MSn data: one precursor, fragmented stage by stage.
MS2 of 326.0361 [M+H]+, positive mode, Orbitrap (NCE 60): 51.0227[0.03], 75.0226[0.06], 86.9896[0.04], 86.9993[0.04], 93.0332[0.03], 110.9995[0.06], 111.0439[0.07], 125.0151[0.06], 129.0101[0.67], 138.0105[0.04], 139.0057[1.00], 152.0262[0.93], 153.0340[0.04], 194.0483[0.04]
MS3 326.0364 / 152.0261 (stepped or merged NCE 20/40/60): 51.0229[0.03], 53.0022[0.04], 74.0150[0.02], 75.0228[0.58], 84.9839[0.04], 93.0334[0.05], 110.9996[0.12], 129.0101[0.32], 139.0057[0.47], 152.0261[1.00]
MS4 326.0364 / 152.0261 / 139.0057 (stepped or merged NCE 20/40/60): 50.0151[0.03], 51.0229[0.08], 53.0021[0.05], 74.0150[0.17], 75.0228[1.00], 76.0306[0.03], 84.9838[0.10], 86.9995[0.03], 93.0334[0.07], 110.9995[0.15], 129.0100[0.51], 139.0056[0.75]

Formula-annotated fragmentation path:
C13H13ClN3O3S+, minus C5H6N2O3S gives C8H7ClN+
What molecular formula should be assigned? C13H12ClN3O3S. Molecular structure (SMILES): CC(=NNC1=NC(=O)C(CC(=O)O)S1)c1ccc(Cl)cc1.
